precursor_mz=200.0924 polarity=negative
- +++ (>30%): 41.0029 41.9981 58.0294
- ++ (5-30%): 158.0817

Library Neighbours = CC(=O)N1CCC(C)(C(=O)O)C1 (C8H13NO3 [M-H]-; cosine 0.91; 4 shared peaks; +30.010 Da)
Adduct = [M-H]-
Formula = C9H15NO4
Precursor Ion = C9H14NO4-
Neutral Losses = C2H2O (ketene) to 158.0817
Smiles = CC(=O)NC(C(=O)O)C1CCOCC1
Instrument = Orbitrap ID-X
Collision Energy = NCE 60
